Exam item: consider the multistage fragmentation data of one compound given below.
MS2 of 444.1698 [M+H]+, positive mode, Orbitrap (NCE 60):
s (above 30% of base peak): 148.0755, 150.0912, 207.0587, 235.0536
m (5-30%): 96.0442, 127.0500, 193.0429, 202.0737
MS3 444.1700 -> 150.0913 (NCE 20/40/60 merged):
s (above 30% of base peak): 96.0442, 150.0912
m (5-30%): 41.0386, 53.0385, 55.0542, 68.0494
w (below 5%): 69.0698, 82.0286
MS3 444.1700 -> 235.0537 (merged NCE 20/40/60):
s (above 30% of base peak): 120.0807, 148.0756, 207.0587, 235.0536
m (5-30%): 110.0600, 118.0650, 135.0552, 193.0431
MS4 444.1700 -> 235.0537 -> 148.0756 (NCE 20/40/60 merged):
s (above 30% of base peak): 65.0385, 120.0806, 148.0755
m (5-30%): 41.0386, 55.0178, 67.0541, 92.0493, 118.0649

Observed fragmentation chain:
C21H26N5O4S+ -(C12H14N4O3S)-> C9H12NO+
C21H26N5O4S+ -(C10H15N3O2)-> C11H11N2O2S+ -(C2HNOS)-> C9H10NO+
{"formula": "C21H25N5O4S", "smiles": "COc1cnc(OC2CCN(C(=O)CC3CSc4nc5c(c(=O)n43)CCC5)CC2)nc1"}
